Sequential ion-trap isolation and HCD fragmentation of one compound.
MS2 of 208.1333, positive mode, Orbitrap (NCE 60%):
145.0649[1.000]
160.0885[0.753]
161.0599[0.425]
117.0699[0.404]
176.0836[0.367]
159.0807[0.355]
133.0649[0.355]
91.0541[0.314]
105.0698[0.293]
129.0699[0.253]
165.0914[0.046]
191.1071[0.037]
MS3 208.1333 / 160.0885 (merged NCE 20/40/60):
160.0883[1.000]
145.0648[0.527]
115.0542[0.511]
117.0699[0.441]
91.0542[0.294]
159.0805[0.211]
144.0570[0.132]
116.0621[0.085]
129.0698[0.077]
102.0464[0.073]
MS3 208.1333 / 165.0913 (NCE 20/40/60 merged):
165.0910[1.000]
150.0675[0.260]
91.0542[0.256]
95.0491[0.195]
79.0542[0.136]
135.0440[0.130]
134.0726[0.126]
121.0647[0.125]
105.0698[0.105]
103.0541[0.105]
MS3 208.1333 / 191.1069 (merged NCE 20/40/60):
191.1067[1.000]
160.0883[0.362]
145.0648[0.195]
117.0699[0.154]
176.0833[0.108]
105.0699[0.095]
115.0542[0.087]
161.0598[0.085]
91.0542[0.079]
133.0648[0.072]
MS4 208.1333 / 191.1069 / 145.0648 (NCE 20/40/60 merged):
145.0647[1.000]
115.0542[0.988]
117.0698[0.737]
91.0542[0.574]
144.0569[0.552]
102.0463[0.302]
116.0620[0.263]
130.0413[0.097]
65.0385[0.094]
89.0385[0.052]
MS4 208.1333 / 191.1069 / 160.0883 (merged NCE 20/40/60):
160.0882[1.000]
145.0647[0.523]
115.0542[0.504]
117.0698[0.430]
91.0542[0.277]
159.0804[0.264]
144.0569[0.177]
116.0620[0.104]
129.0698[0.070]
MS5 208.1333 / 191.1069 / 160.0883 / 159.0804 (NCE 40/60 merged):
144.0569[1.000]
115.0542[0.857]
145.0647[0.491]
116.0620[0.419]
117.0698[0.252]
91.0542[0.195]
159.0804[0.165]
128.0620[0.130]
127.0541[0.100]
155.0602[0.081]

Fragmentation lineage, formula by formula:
C12H18NO2+, minus CH6NO gives C11H12O+
C12H18NO2+, minus C2H5N gives C10H13O2+
C12H18NO2+, minus H3N gives C12H15O2+, minus C2H6O gives C10H9O+
C12H18NO2+, minus H3N gives C12H15O2+, minus CH3O gives C11H12O+, minus H gives C11H11O+
- Note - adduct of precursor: [M+H]+
- Composition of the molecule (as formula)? C12H17NO2
- Putative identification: Salsolidine
- Canonical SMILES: COc1cc2c(cc1OC)C(C)NCC2
- Natural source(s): Alhagi maurorum
